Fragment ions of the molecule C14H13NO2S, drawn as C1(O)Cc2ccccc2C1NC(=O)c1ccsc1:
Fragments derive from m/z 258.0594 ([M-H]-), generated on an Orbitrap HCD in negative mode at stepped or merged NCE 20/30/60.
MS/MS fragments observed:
258.0586=60 "C14H12NO2S-"
240.0483=100 "C14H10NOS-"
230.0638=62 "C13H12NOS-"
206.0608=7
197.0428=10
187.0582=6
156.0452=11 "C10H6NO-"
146.0607=6 "C9H8NO-"
126.0014=27 "C5H4NOS-"
118.0658=21 "C8H8N-"
82.9956=60 "C4H3S-"
41.9981=36 "CNO-"
